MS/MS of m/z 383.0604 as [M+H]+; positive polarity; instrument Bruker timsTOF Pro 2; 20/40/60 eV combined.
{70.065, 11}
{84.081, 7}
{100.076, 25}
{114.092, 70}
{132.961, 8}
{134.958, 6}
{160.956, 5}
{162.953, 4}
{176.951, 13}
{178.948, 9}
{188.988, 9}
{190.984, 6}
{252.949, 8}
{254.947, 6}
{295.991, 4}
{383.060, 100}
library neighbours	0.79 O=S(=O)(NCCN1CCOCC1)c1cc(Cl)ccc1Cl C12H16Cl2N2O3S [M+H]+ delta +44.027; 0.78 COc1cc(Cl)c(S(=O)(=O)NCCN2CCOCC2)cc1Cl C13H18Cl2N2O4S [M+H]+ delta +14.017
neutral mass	382.0521
candidate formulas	C21H7F5N2 (+0.5 ppm), C11H16F5N2O3PS (-2.1 ppm), C14H20Cl2N2O4S (+2.7 ppm), C23H8F2N2O2 (-5.9 ppm), C13H16F6O2S2 (+9.2 ppm); 204 CHNOPSFCl formulas within 10 ppm
formula	C14H20Cl2N2O4S
precursor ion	C14H21Cl2N2O4S+
fragments	295.991 C10H12Cl2NO3S+, 252.949 C8H7Cl2O3S+, 160.956 C6H3Cl2O+, 132.961 C5H3Cl2+, 114.092 C6H12NO+, 100.076 C5H10NO+, 84.081 C5H10N+, 70.065 C4H8N+
diagnostic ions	100.076 = methylene-morpholinium
groups	tertiary amine, sulfonamide, benzene ring, morpholine, aryl chloride
smiles	CCOc1cc(Cl)c(S(=O)(=O)NCCN2CCOCC2)cc1Cl
